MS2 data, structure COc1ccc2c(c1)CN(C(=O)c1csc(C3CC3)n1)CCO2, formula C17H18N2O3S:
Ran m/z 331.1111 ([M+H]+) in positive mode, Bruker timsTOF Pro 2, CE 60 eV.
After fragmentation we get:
#m/z,Int.
80.0503,5
83.9912,6
97.0115,16
122.0069,2
123.0025,29
124.0225,21
151.0331,100
152.0197,58
170.0283,2
195.0590,5
CCS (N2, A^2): 177.2
